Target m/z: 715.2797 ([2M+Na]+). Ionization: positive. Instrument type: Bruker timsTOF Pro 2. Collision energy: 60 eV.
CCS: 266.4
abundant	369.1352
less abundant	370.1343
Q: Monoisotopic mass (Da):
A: 346.1463
Q: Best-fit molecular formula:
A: C17H22N4O2S
Q: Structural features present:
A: amide; tertiary amine; benzene ring; morpholine
Q: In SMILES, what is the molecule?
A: c1cccc(C(CC)c2nnc(NC(=O)CN3CCOCC3)s2)c1
